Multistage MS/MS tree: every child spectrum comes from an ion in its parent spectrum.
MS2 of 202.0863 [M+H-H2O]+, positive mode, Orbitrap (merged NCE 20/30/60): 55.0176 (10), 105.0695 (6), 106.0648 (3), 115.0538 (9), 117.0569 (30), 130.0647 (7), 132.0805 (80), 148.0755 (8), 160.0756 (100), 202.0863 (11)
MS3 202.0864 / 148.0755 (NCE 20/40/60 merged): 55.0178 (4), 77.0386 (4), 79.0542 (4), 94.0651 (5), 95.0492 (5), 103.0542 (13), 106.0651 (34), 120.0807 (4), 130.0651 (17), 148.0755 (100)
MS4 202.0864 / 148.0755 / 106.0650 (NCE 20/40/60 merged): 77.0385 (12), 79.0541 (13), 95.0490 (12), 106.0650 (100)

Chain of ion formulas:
C12H12NO2+, minus C3H2O gives C9H10NO+, minus C2H2O gives C7H8N+
formula	C12H13NO3
smiles	c1ccc2c(c1)N(CCC(=O)O)C(=O)CC2
